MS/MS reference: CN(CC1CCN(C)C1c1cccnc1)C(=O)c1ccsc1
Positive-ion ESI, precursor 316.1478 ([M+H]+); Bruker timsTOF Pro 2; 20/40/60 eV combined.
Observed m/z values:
80.0498	0.04 C5H6N+,
82.9953	0.06 C4H3S+,
96.0811	0.20 C6H10N+,
110.9903	1.00 C5H3OS+,
117.0575	0.03 C8H7N+,
118.0648	0.02 C8H8N+,
130.0653	0.03 C9H8N+,
132.0809	0.07 C9H10N+,
144.0810	0.04 C10H10N+,
154.0326	0.07 C7H8NOS+,
161.1071	0.02 C10H13N2+,
175.1234	0.12 C11H15N2+,
273.1057	0.09 C15H17N2OS+,
316.1481	0.61 C17H22N3OS+
